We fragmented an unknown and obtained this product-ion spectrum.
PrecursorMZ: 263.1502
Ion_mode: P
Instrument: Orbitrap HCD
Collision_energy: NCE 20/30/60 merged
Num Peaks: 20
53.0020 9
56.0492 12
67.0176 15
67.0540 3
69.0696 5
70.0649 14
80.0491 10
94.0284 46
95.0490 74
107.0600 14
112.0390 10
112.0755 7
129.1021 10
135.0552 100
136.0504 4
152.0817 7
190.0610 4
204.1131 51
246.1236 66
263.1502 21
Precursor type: [M+H]+. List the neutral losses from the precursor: H3N (ammonia) to 246.1236. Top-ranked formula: C13H18N4O2. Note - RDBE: 7. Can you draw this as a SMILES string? Cc1ncc(C(=O)NC2(CC(N)=O)CCC2)c(C)n1.
